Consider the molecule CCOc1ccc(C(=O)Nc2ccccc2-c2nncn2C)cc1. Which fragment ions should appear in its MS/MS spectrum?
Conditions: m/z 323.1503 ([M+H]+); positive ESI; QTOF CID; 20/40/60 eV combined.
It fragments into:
- Big peaks (over 30%): 121.029 [C7H5O2+], 149.061 [C9H9O2+]
- Mid-size peaks (5 to 30%): 93.034 [C6H5O+], 323.151 [C18H19N4O2+]
CCS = 179.8
